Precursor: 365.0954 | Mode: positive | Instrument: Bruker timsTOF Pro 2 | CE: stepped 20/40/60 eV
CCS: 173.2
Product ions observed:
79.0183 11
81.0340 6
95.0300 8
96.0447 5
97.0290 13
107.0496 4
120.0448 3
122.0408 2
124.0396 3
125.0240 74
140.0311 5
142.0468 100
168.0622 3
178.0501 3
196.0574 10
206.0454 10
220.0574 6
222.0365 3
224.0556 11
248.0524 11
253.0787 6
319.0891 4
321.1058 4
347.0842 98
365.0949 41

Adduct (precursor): [M+H]+
State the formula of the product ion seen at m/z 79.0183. C5H3O+
Proposed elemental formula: C17H14F2N2O5
List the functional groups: carboxylic acid, amide, lactam, benzene ring, furan, aryl fluoride
Identify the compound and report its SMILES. O=C(O)c1ccc(CNC(=O)C2CC(=O)N(c3ccc(F)cc3F)C2)o1
